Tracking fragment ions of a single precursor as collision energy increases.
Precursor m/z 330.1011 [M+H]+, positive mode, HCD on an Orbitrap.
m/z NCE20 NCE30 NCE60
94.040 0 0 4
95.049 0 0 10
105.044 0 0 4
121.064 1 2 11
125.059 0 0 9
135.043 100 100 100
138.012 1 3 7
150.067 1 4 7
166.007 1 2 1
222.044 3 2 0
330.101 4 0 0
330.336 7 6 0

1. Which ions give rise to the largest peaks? 135.043 C8H7O2+; 121.064 C8H9O+; 95.049 C6H7O+
2. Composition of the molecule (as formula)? C15H15N5O2S
3. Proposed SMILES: CCn1nnc2c(SCC(=O)c3ccc(OC)cc3)ncnc21
